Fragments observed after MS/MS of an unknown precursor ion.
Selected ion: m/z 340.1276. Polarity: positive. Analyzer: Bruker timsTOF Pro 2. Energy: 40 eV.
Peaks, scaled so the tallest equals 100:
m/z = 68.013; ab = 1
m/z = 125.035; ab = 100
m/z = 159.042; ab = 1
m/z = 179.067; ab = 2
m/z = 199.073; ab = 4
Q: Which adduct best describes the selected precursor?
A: [M+H]+
Q: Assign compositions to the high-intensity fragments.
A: 199.073 C11H10F3+, 125.035 C5H5N2O2+
Q: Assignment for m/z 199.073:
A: C11H10F3+
Q: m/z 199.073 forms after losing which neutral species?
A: C5H7N3O2
Q: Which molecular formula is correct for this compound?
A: C16H16F3N3O2
Q: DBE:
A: 9
Q: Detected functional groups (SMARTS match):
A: amide, benzene ring, pyrazole, trifluoromethyl
Q: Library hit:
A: 1-methyl-3-(3-{[3-(trifluoromethyl)phenyl]methyl}azetidine-1-carbonyl)-1H-pyrazol-5-ol
Q: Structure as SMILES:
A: Cn1nc(C(=O)N2CC(Cc3cccc(C(F)(F)F)c3)C2)cc1O
